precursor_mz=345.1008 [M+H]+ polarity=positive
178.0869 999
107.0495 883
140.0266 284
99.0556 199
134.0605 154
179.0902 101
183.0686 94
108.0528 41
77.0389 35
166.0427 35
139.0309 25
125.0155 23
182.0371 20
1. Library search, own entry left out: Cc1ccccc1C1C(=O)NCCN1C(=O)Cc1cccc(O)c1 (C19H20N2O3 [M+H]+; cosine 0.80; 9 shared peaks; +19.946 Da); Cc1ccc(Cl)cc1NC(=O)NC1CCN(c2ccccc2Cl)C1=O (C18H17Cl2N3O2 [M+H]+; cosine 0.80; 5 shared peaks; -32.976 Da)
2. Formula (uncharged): C18H17ClN2O3
3. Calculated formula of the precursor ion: C18H18ClN2O3+
4. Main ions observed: 178.0869 C10H12NO2+; 140.0266 C7H7ClN+; 107.0495 C7H7O+
5. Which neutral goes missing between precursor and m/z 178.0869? C8H6ClNO
6. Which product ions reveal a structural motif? 125.0155 = chlorobenzyl, 77.0389 = phenyl
7. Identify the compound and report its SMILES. c1(O)cccc(CC(=O)N2CCNC(=O)C2c2ccccc2Cl)c1
8. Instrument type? Bruker timsTOF Pro 2
9. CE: 40 eV
10. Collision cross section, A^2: 177.6
